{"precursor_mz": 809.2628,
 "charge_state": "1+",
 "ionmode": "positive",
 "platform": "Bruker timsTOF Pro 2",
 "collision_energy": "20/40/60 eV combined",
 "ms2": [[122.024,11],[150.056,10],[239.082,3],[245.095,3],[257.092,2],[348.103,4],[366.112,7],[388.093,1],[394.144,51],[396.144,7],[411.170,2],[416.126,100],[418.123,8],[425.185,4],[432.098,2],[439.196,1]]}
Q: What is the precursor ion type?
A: [2M+Na]+
Q: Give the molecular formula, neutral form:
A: C18H23N3O5S
Q: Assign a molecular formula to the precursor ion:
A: C36H46N6NaO10S2+
Q: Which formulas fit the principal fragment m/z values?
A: 366.112 C16H20N3O5S+, 150.056 C8H8NO2+, 122.024 C6H4NO2+
Q: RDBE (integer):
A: 9
Q: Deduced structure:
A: CCOc1ccc(NC(=O)c2cccnc2OCC)cc1S(=O)(=O)N(C)C
